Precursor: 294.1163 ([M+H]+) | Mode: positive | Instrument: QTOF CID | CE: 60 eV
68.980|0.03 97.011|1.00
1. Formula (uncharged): C15H19NO3S
2. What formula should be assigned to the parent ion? C15H20NO3S+
3. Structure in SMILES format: C=CCN(Cc1cccs1)C(=O)C1CCC(C(=O)O)C1
4. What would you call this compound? rac-(1R,3S)-3-[(prop-2-en-1-yl)[(thiophen-2-yl)methyl]carbamoyl]cyclopentane-1-carboxylic acid
